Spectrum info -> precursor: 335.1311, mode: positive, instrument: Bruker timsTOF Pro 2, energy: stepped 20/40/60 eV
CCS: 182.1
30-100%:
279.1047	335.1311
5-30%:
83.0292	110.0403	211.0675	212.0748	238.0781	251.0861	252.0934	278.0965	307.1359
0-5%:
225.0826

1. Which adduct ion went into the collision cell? [M+H]+
2. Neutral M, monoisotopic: 334.1230
3. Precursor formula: C19H16FN4O+
4. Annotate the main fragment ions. 307.1359 C18H16FN4+; 279.1047 C16H12FN4+; 225.0826 C14H10FN2+; 212.0748 C13H9FN2+; 211.0675 C13H8FN2+
5. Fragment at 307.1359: C18H16FN4+
6. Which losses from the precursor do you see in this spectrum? CO (carbon monoxide) to 307.1359
7. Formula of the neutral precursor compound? C19H15FN4O
8. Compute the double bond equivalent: 14
9. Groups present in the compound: benzene ring, imidazole, aryl fluoride
10. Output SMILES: CCn1c(-c2ccc(Oc3cnccn3)cc2)nc2ccc(F)cc21
